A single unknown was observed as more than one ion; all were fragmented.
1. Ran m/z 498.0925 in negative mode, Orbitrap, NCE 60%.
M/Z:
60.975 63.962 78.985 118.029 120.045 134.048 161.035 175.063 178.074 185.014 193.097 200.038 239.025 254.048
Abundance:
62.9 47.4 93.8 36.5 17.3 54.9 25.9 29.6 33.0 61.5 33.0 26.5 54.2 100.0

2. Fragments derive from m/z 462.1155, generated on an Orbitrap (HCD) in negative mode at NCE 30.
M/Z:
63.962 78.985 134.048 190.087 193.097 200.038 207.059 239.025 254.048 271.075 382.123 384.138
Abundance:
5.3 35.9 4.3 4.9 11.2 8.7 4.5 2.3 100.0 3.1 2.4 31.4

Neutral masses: 463.1231 from 498.0925 as [M+Cl]-, 463.1228 from 462.1155 as [M-H]-.
FORMULA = C21H25N3O5S2
FRAGMENTS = from the [M+Cl]- precursor, 200.038 C8H10NO3S-; 193.097 C10H13N2O2-; 78.985 CH3O2S-; 63.962 O2S-; 60.975 CHOS-
SMILES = COc1ccc(N(C(C)C(=O)NN=Cc2ccc(OC3CSC3)cc2)S(C)(=O)=O)cc1
